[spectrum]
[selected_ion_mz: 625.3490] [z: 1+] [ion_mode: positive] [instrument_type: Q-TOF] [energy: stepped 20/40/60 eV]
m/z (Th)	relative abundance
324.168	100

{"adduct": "[2M+Na]+", "formula": "C17H23N3O2", "precursor_ion": "C34H46N6NaO4+", "fragments": "324.168 C17H23N3NaO2+", "rdbe": "8"}
